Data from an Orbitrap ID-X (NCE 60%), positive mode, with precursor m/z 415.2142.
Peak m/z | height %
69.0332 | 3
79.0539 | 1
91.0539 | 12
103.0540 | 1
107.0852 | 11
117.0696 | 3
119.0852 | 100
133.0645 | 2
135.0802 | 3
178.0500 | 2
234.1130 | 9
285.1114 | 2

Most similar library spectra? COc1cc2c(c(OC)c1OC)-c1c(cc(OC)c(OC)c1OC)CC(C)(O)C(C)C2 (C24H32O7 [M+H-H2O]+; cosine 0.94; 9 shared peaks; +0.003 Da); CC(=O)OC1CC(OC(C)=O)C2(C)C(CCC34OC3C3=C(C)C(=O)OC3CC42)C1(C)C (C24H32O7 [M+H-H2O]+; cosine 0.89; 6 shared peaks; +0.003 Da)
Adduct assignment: [M]+
Theoretical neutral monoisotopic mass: 415.2147
Elemental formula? C27H29NO3
Fragment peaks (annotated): 234.1130 C13H16NO3+; 119.0852 C9H11+; 117.0696 C9H9+; 107.0852 C8H11+; 91.0539 C7H7+
Which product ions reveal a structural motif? 91.0539 = benzyl/tropylium
Likely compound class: Phenylquinolines
Can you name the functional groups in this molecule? ester; ketone; benzene ring
Putative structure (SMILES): CCOC(=O)C1=C(C)NC2=C(C(=O)CC(C)(C)C2)C1c1ccc(-c2ccccc2)cc1
What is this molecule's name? ITD-1
